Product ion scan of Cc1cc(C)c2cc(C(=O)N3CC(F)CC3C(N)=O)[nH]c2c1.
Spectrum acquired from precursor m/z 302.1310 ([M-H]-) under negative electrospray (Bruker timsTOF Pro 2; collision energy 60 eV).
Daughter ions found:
{"mzs": [129.0591, 143.0741, 144.0823, 154.0539, 168.0693, 169.0776, 221.1079], "intensities": [4, 30, 100, 3, 25, 67, 2], "assignment": ["", "C10H9N-", "C10H10N-", "C10H6N2-", "C11H8N2-", "C11H9N2-", "C15H13N2-"]}
Collision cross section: 172.1
